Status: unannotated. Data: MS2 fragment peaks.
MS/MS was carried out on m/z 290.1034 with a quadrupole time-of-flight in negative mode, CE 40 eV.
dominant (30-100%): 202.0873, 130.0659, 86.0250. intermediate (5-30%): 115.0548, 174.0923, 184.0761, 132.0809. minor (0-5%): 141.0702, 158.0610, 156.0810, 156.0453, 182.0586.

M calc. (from [M-H]-): 290.1034 + 1.0073 = 291.1107 Da
Formula: C15H17NO5, 0.0 ppm, RDBE 8 (one of 29 candidates at 10 ppm).
Peak-by-peak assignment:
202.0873 C12H12NO2-, loss of C3H4O3
184.0761 C12H10NO-, loss of C3H6O4
174.0923 C11H12NO-, loss of C4H4O4
132.0809 C9H10N-, loss of C6H6O5
130.0659 C9H8N-, loss of C6H8O5
115.0548 C9H7-, loss of C6H9NO5
86.0250 C3H4NO2-, loss of C12H12O3
Record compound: 1-(1,4-dioxane-2-amido)-2,3-dihydro-1H-indene-1-carboxylic acid [C15H17NO5] O=C(NC1(C(=O)O)CCc2ccccc21)C1COCCO1
